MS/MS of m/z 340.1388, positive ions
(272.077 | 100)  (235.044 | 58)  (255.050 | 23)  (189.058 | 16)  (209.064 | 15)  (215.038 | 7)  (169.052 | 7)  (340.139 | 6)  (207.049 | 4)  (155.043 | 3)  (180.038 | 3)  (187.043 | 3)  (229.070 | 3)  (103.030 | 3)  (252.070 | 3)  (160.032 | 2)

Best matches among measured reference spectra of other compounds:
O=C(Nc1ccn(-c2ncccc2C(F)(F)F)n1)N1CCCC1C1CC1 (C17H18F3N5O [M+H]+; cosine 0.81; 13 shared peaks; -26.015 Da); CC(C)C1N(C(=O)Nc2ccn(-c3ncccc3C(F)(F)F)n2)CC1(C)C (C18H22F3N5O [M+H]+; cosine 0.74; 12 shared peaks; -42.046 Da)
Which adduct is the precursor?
[M+H]+
Formula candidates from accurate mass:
C15H16F3N5O (+2.4 ppm), C17H25NO2S2 (-3.4 ppm), C13H22FNO8 (-4.2 ppm), C12H23ClFN5OS (+5.7 ppm), C18H15F2N5 (+5.8 ppm); 48 CHNOPSFCl formulas within 10 ppm
Formula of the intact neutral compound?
C15H16F3N5O
Which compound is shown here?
3-(1-methylcyclobutyl)-1-{1-[3-(trifluoromethyl)pyridin-2-yl]-1H-pyrazol-3-yl}urea
Resolved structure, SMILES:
CC1(NC(=O)Nc2ccn(-c3ncccc3C(F)(F)F)n2)CCC1
MS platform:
Bruker timsTOF Pro 2
CE:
stepped 20/40/60 eV
CCS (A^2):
175.2
